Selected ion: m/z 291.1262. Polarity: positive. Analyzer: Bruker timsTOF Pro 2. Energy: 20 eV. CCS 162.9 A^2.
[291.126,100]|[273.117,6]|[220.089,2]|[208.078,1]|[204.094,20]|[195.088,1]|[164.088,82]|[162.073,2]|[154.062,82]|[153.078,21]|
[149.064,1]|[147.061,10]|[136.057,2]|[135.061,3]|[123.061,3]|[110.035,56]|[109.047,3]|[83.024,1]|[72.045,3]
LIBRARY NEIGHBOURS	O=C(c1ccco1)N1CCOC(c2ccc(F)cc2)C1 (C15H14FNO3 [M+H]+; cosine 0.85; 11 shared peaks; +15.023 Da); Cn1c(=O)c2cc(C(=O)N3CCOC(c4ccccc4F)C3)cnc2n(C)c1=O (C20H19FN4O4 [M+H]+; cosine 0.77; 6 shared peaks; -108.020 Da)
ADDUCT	[M+H]+
CANDIDATE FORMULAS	C11H16F2N4O3 (-0.4 ppm), C14H15FN4O2 (+3.5 ppm), C14H18N4OS (-4.2 ppm), C6H20ClFN8S (-5.2 ppm); 31 CHNOPSFCl formulas within 10 ppm
FORMULA	C14H15FN4O2
FRAGMENTS	164.088 C10H11FN+; 154.062 C6H8N3O2+; 110.035 C4H4N3O+
DIAGNOSTIC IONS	109.047 = fluorobenzyl
RDBE	9
GROUPS	amide, benzene ring, morpholine, aryl fluoride
SMILES	Cn1ncc(C(=O)N2CCOC(c3ccccc3F)C2)n1
NAME	2-(2-fluorophenyl)-4-(2-methyl-2H-1,2,3-triazole-4-carbonyl)morpholine
